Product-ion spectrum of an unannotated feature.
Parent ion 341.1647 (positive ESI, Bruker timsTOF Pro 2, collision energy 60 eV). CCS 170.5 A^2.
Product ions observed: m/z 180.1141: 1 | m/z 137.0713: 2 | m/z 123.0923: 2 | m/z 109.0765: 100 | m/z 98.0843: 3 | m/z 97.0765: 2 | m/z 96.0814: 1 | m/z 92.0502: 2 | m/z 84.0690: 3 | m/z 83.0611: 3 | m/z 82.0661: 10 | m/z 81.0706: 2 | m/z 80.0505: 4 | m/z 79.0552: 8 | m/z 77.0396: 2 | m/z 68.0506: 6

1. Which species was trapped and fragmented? [M+H]+
2. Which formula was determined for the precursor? C15H25N4O3S+
3. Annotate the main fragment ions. 109.0765 C6H9N2+, 82.0661 C5H8N+, 80.0505 C5H6N+, 79.0552 C6H7+, 68.0506 C4H6N+
4. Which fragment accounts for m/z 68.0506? C4H6N+
5. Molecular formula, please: C15H24N4O3S
6. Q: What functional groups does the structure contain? amide, sulfone, tertiary amine, piperazine, pyrazole
7. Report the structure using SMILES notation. Cc1cc(C)n(CC(=O)N2CCN(C3CCS(=O)(=O)C3)CC2)n1
